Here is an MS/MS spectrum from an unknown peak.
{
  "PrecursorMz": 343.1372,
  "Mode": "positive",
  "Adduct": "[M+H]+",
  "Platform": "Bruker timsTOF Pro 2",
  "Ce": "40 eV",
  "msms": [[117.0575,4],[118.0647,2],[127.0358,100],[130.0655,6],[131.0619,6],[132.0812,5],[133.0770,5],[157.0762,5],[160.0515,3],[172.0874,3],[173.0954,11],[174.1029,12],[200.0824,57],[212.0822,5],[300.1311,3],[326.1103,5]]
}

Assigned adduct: [M+H]+. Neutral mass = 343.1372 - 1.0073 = 342.1299 Da.
Elemental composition C18H16F2N4O (+2.1 ppm, RDBE 12), picked from 70 formulas within 10 ppm.
Consistent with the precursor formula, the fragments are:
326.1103 C18H14F2N3O+, loss of ammonia (H3N)
212.0822 C12H10N3O+, loss of C6H7F2N
200.0824 C11H10N3O+, loss of C7H7F2N
174.1029 C10H12N3+, loss of C8H5F2NO
172.0874 C10H10N3+, loss of C8H7F2NO
157.0762 C10H9N2+, loss of C8H8F2N2O
127.0358 C7H5F2+, loss of C11H12N4O
Final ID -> Cc1cc(NC(=O)NCc2ccc(F)c(F)c2)nn1-c1ccccc1 | C18H16F2N4O
